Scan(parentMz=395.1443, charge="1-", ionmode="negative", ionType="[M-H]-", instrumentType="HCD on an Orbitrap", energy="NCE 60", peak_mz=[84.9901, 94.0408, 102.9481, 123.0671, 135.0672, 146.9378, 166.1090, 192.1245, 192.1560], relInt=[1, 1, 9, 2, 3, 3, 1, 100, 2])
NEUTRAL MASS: 396.1522
CANDIDATE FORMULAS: C17H19F3N6O2 (-1.5 ppm), C14H28N4O5S2 (+3.7 ppm), C17H25ClN6OS (+4.2 ppm); 71 CHNOPSFCl formulas within 5 ppm
FORMULA: C17H19F3N6O2
SMILES: CN1CCN(c2cc(NC(=O)Nc3ccc(OC(F)(F)F)cc3)ncn2)CC1
